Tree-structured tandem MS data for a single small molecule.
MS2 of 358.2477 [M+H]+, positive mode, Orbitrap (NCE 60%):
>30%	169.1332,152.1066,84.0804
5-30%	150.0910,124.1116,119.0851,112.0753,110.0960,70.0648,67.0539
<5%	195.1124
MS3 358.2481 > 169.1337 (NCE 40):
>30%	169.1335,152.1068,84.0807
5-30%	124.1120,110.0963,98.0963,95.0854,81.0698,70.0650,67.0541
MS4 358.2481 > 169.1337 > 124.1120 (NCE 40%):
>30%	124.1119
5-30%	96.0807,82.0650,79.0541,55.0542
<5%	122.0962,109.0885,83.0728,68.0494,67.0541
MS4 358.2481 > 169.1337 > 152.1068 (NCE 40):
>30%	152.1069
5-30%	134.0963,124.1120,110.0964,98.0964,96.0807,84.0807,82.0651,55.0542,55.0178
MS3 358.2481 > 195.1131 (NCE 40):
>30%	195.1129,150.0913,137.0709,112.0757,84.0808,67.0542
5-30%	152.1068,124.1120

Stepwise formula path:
C21H32N3O2+ -(C12H15NO)-> C9H17N2O+ -(CH3NO)-> C8H14N+
C21H32N3O2+ -(C12H15NO)-> C9H17N2O+ -(H3N)-> C9H14NO+
C21H32N3O2+ -(C11H17N)-> C10H15N2O2+
1. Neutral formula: C21H31N3O2
2. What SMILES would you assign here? Cc1cc(C)cc(CC(C)NC(=O)N2CCCCC2C2CNC(=O)C2)c1
